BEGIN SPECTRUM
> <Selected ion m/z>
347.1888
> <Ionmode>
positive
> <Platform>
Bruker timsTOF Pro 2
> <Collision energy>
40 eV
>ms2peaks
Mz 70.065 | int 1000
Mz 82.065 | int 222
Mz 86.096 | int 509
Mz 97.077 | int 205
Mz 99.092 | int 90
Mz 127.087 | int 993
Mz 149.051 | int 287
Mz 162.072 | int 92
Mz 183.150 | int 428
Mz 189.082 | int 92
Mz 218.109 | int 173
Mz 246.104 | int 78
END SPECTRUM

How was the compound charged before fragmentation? [M+H]+. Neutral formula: C18H23FN4O2. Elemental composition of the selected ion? C18H24FN4O2+. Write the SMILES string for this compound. CC(C)(C)NC(=O)C1CCCN1Cc1nc(-c2ccccc2F)no1.
